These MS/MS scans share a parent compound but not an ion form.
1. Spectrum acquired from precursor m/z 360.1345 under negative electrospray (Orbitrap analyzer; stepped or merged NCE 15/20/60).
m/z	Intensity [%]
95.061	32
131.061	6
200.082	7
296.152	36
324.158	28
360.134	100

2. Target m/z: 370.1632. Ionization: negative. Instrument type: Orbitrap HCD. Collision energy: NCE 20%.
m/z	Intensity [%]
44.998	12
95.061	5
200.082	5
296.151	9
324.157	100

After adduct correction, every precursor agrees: 325.1651 from 360.1345 as [M+Cl]-; 325.1650 from 370.1632 as [M+HCOO]-.
Formula: C16H19N7O
Fragments: from the [M+HCOO]- precursor, 324.157 C16H18N7O-; 95.061 C5H7N2-
Name: EiM08-40251
Smiles: Cc1cc(C)n(CCNC(=O)c2ccc(C)c(-n3cnnn3)c2)n1
